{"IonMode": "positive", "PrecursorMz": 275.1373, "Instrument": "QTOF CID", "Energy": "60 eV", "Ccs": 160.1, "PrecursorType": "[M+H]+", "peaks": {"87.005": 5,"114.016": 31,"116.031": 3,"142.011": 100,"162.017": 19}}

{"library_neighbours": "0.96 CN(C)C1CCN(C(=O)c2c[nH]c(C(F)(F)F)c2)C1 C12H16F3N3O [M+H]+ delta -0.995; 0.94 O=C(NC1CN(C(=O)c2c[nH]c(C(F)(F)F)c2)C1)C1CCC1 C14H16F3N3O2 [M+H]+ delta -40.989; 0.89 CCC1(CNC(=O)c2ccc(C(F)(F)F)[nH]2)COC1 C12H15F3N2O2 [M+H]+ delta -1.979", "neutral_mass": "274.1293", "candidate_formulas": "C15H21ClF2 (+0.1 ppm), C9H19N6O2P (-2.5 ppm), C13H17F3N2O (+2.6 ppm), C15H18N2O3 (-6.3 ppm); 20 CHNOPSFCl formulas within 10 ppm", "formula": "C13H17F3N2O", "precursor_ion": "C13H18F3N2O+", "smiles": "CC1CCCCN(C(=O)c2c[nH]c(C(F)(F)F)c2)C1", "name": "3-methyl-1-[5-(trifluoromethyl)-1H-pyrrole-3-carbonyl]azepane"}
